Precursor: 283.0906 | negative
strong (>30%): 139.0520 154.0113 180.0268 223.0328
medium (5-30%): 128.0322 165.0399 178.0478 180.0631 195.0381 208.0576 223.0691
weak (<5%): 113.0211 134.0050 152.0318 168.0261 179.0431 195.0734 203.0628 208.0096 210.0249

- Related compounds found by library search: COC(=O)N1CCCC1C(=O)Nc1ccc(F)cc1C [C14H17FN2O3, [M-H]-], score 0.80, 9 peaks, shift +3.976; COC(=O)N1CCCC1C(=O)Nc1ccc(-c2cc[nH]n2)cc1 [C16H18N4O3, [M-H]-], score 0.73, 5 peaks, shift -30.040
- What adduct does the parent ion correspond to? [M-H]-
- Monoisotopic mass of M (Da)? 284.0972
- Formulas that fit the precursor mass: C13H14F2N2O3 (+2.2 ppm), C12H19ClF2O3 (-4.2 ppm), C13H17FN2O2S (-5.6 ppm), C10H18F2N2O3S (-9.7 ppm); 30 CHNOPSFCl formulas within 10 ppm
- Top-ranked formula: C13H14F2N2O3
- Key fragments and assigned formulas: 223.0328 C10H5F2N2O2-, 180.0268 C9H4F2NO-, 154.0113 C7H2F2NO-
- Can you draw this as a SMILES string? COC(=O)N1CCCC1C(=O)Nc1ccc(F)c(F)c1
- MS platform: Bruker timsTOF Pro 2
- Energy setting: 40 eV
- CCS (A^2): 161.0
